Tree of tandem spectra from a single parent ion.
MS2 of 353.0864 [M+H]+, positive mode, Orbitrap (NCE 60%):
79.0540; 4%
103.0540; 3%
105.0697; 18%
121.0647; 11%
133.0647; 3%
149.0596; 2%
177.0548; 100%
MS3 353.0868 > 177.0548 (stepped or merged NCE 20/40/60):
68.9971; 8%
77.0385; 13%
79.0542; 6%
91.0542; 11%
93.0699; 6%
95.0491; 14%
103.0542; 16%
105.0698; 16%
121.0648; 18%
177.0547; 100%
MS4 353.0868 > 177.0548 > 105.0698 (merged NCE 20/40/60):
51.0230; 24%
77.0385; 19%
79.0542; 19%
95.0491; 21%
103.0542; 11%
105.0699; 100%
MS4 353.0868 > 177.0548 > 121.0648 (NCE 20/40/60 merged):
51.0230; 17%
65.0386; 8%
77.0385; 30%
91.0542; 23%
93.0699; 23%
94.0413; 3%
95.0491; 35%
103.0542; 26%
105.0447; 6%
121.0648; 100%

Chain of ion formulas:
C16H17O9+ -(C6H8O6)-> C10H9O3+ -(C2O2)-> C8H9O+
formula: C16H16O9
class: Coumarin glycosides
smiles: Cc1cc(=O)oc2cc(OC3OC(C(=O)O)C(O)C(O)C3O)ccc12
name: 4-Methylumbelliferylglucuronide
